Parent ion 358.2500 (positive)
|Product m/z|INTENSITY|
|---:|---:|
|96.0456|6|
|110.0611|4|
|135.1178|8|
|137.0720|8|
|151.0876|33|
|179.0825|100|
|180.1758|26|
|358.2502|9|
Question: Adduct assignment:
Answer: [M+H]+
Question: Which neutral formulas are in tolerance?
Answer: C16H34F3N3S (+0.5 ppm), C21H31N3O2 (+3.1 ppm), C16H32ClN7 (+5.5 ppm), C16H29F2N7 (-7.1 ppm), C14H28FN9O (+7.4 ppm); 21 CHNOPSFCl formulas within 10 ppm
Question: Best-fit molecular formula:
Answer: C21H31N3O2
Question: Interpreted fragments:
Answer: 180.1758 C12H22N+, 179.0825 C9H11N2O2+, 151.0876 C8H11N2O+
Question: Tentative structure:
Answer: CCN(C(=O)CCc1c(C)nc(C)[nH]c1=O)C1C2CC3CC(C2)CC1C3
Question: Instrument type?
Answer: Bruker timsTOF Pro 2
Question: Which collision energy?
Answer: stepped 20/40/60 eV
Question: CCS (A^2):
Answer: 194.8
